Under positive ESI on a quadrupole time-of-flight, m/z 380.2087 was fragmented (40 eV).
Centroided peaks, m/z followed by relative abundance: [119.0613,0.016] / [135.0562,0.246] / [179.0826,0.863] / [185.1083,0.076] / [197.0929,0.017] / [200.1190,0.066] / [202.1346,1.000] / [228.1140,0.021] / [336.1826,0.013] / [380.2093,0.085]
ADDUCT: [M+H]+
NEUTRAL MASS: 379.2008
PRECURSOR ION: C21H26N5O2+
FRAGMENTS: 202.1346 C12H16N3+; 200.1190 C12H14N3+; 185.1083 C12H13N2+; 179.0826 C9H11N2O2+; 135.0562 C7H7N2O+
FORMULA: C21H25N5O2
RDBE: 12
GROUPS: amide, benzene ring, piperidine, imidazole, pyrazole
SMILES: CC1Cc2c(C(=O)N3CCC(c4nc5ccccc5[nH]4)CC3)n[nH]c2C(C)O1
